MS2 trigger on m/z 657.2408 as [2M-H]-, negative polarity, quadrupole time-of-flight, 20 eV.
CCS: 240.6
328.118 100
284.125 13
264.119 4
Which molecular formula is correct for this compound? C16H18F3NO3.
